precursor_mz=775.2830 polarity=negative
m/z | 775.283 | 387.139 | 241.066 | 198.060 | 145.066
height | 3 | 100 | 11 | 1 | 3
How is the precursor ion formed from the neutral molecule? [2M-H]-
Monoisotopic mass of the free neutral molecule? 388.1457
So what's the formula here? C20H24N2O4S
Fragment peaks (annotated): 145.066 C10H9O-
Functional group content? amide; phenol; sulfonamide; benzene ring
Identify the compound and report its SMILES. CC(C)NS(=O)(=O)c1cccc(C(=O)NC2CCCc3c(O)cccc32)c1
Instrument: Bruker timsTOF Pro 2
Which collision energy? 20/40/60 eV combined
Collision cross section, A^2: 255.1
